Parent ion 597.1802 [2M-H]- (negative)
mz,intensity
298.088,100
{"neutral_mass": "299.0940", "formula": "C12H17N3O4S", "instrument": "Bruker timsTOF Pro 2", "collision_energy": "20 eV", "ccs": "220.8"}
